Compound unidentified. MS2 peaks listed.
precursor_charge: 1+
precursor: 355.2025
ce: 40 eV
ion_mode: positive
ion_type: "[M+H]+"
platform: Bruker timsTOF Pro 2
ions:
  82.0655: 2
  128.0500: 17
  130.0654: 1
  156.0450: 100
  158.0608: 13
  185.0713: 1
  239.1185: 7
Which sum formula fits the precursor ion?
C21H27N2O3+
Main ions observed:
239.1185 C15H15N2O+, 158.0608 C10H8NO+, 156.0450 C10H6NO+, 128.0500 C9H6N+
Ion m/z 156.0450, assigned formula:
C10H6NO+
Formula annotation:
C21H26N2O3
RDBE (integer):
10
Please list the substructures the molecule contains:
amide; benzene ring; pyridine; piperidine
Output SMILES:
O=C(c1cnc2ccccc2c1)N1CCC(OCC2CCCCO2)CC1
